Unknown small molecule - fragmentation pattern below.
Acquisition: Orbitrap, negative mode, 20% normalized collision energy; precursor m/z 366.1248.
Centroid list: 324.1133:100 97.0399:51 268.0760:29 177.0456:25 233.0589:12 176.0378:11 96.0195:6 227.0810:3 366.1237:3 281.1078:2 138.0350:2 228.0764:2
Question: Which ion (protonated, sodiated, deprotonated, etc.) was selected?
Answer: [M-H]-
Question: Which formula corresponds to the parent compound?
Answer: C20H18FN3O3
Question: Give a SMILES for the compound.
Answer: Cc1cc(NC(=O)C(Cc2ccccc2)NC(=O)c2cccc(F)c2)no1
